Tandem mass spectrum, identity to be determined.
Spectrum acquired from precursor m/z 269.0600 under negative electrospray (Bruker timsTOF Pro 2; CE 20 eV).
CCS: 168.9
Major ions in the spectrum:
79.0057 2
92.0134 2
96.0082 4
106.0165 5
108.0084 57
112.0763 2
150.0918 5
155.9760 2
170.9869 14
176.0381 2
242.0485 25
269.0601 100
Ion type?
[M-H]-
What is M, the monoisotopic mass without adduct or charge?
270.0674
Ion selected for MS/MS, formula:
C11H13N2O4S-
Q: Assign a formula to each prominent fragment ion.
242.0485 C10H12NO4S-; 170.9869 C5H3N2O3S-
What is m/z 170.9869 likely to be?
C5H3N2O3S-
Which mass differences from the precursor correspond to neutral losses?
CHN (hydrogen cyanide) to 242.0485
MolecularFormula:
C11H14N2O4S
Index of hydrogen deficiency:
6
Detected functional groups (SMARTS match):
alcohol; nitrile; sulfonamide; furan
Can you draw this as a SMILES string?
N#Cc1ccc(S(=O)(=O)NCC2(O)CCCC2)o1
